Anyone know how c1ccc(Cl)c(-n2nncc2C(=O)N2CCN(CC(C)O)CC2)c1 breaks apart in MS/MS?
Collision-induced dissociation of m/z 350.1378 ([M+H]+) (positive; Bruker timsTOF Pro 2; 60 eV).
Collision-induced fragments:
INTENSE [30-100%]: 111.000 [C6H4Cl+] 123.000 150.011 178.006
MODERATE [5-30%]: 83.061 [C4H7N2+] 84.069 [C4H8N2+] 84.081 [C5H10N+] 97.077 [C5H9N2+]
CCS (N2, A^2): 183.8
